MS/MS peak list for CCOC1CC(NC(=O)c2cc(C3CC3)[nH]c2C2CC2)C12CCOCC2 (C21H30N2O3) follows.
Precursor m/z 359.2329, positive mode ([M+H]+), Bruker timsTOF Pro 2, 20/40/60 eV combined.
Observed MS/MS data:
#m/z	int [%]
117.0593	7
129.0705	4
130.0663	6
131.0737	10
146.0973	42
174.0921	100
359.2344	4
CCS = 193.5
